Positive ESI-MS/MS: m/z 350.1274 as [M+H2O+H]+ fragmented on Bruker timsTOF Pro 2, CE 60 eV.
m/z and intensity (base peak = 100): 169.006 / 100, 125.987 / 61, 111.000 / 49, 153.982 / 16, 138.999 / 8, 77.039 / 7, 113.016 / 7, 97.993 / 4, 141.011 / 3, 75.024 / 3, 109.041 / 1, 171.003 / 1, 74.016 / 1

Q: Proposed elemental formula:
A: C15H17N5O2S
Q: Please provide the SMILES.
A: CC(C(=O)Nc1sccc1C(N)=O)N1CCc2cncnc2C1
